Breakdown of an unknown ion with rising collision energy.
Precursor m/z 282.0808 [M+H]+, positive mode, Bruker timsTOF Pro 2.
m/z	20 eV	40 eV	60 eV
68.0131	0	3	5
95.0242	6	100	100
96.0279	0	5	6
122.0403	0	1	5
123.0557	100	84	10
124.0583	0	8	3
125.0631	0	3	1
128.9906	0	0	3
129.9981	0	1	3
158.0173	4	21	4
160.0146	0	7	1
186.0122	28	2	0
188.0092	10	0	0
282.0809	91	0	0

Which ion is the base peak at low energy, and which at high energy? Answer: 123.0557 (C6H7N2O+) and 95.0242 (C4H3N2O+), respectively.
FRAGMENTS: 186.0122 C8H6ClFNO+, 158.0173 C7H6ClFN+, 123.0557 C6H7N2O+, 95.0242 C4H3N2O+
FORMULA: C13H13ClFN3O
SMILES: CCn1cc(C(=O)N(C)c2ccc(F)c(Cl)c2)cn1
